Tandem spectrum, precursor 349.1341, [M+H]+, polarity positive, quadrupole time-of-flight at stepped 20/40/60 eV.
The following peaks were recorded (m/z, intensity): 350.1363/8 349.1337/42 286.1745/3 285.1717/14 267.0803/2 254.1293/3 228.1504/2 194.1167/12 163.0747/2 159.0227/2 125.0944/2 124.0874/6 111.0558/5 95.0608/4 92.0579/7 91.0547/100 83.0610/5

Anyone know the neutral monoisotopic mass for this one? 348.1256
Assigned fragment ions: 124.0874 C6H10N3+; 111.0558 C5H7N2O+; 95.0608 C5H7N2+; 91.0547 C7H7+; 83.0610 C4H7N2+
What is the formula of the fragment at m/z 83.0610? C4H7N2+
Precursor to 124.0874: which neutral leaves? C10H11NO3S
What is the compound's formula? C16H20N4O3S
Functional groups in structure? lactam, sulfonamide, benzene ring, pyrazole
Structure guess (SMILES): CN1C(=O)CC(NS(=O)(=O)Cc2ccccc2)C1c1ccnn1C
